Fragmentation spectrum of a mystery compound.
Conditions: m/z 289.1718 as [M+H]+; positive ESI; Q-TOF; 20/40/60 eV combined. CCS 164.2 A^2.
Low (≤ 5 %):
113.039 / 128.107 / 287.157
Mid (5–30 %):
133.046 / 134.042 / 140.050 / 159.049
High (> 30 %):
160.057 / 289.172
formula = C17H21FN2O
smiles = CC1CC(CO)CCN1Cc1cc(F)cc2cccnc12
